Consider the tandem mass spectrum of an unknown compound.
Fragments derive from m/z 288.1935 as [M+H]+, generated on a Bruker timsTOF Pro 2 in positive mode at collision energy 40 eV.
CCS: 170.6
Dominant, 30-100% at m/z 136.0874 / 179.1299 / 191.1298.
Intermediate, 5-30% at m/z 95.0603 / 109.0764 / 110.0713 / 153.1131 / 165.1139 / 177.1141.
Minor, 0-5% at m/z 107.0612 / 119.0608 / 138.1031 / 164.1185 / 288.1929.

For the [M+H]+ case the neutral comes to 288.1935 - 1.0073 = 287.1862 Da.
The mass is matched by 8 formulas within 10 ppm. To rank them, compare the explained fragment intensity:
C14H21N7 +1.3 ppm, 92%
C11H22FN7O -2.7 ppm, 68%
C8H23F2N7O2 -6.6 ppm, 43%
C13H26ClN5 -5.0 ppm, 6%
Most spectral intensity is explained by C14H21N7; it sits at +1.3 ppm with RDBE 8.
Reading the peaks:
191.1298 C10H15N4+, loss of C4H7N3
179.1299 C9H15N4+, loss of C5H7N3
177.1141 C9H13N4+, loss of C5H9N3
136.0874 C7H10N3+, loss of C7H12N4
110.0713 C5H8N3+, loss of C9H14N4
Fragments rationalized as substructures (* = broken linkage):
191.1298 *CCN(C*)c1nc(C)cc(N(C)C)n1
136.0874 *c1nc(C)cc(N(C)C)n1
The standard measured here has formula C14H21N7 and structure c1(N(C)C)cc(C)nc(N2CCn3c(CC)nnc3C2)n1.
Remember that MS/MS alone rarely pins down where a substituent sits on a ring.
